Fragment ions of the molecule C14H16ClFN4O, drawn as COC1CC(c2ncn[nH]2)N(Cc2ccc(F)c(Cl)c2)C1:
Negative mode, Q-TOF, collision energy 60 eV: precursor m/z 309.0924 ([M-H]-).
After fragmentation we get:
81.034 100 C5H5O-
90.035 9
91.033 8
94.041 30 C4H4N3-
118.041 15 C6H4N3-
120.056 21 C6H6N3-
133.050 14 C6H5N4-
133.054 7
CCS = 173.1
